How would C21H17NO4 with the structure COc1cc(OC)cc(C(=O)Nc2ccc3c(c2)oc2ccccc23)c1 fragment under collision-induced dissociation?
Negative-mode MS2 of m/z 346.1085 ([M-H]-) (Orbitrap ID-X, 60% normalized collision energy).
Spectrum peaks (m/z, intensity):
INTENSE [above 30% of base peak]: 122.037 [C7H6O2-]	95.013
MODERATE [5-30%]: 138.031	41.998 [CNO-]	123.008	96.992	67.018
FAINT [below 5%]: 330.076 [C20H12NO4-]	110.000	331.084 [C20H13NO4-]	208.039 [C13H6NO2-]
